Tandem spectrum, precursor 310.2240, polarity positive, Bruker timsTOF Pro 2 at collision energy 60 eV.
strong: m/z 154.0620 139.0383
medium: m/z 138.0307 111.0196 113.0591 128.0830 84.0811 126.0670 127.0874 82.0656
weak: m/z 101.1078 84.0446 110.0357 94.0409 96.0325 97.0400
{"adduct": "[M+H]+", "formula": "C15H27N5O2", "fragments": "154.0620 C6H8N3O2+; 139.0383 C5H5N3O2+; 138.0307 C5H4N3O2+", "name": "1-[(1-tert-butylpyrrolidin-3-yl)methyl]-3-(5-methoxy-1-methyl-1H-pyrazol-3-yl)urea", "smiles": "COc1cc(NC(=O)NCC2CCN(C(C)(C)C)C2)nn1C"}
